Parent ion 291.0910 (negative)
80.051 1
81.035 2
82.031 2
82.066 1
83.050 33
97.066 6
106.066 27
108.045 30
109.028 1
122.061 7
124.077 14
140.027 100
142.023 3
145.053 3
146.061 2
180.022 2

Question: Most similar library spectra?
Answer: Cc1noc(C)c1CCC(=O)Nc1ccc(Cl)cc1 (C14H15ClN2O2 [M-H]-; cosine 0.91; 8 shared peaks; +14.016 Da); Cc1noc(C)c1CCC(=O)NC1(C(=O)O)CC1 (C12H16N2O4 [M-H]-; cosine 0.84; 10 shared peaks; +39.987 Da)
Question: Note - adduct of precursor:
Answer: [M-H]-
Question: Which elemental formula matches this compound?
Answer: C15H17ClN2O2
Question: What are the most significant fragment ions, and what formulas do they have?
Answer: 140.027 C7H7ClN-, 124.077 C7H10NO-, 122.061 C7H8NO-, 108.045 C6H6NO-, 106.066 C7H8N-
Question: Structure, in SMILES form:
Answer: Cc1ccc(NC(=O)CCc2c(C)noc2C)cc1Cl
Question: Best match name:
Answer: N-(3-chloro-4-methylphenyl)-3-(3,5-dimethyl-1,2-oxazol-4-yl)propanamide
Question: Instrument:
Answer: Bruker timsTOF Pro 2
Question: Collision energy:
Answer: 40 eV
Question: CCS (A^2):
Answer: 172.6
